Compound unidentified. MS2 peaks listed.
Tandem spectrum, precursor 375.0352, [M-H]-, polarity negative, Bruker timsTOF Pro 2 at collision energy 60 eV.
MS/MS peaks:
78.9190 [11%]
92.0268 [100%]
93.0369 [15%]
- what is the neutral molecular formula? C17H17BrN2O3
- 2D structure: CC(NC(=O)c1ccc(OCC(N)=O)cc1)c1ccc(Br)cc1
